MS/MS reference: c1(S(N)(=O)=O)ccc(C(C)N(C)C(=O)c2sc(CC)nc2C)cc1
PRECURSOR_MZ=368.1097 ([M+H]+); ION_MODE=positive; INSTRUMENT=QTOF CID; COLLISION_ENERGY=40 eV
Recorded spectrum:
Peak m/z | 103.0546 | 113.0302 | 120.0814 | 121.0654 | 126.0380 | 127.0454 | 128.0534 | 133.0891 | 150.0922 | 154.0329 | 156.0294 | 160.0765 | 184.0432 | 185.0751 | 199.0991 | 303.1158
Intensity | 13 | 9 | 24 | 10 | 15 | 15 | 53 | 6 | 17 | 100 | 6 | 35 | 27 | 62 | 6 | 7
Ion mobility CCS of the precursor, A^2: 174.7
